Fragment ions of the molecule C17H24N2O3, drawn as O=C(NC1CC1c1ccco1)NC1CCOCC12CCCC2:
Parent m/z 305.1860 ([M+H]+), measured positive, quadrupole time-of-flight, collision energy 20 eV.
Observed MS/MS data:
| mass | INTENSITY | annotation |
| :--- | :--- | :--- |
| 81.034 | 34 | C5H5O+ |
| 83.049 | 2 | C5H7O+ |
| 93.070 | 3 | C7H9+ |
| 95.086 | 2 | C7H11+ |
| 107.049 | 14 | C7H7O+ |
| 121.102 | 3 | C9H13+ |
| 124.076 | 100 | C7H10NO+ |
| 139.112 | 17 | C9H15O+ |
| 156.138 | 11 | C9H18NO+ |
| 167.081 | 3 | C8H11N2O2+ |
| 305.187 | 4 | C17H25N2O3+ |
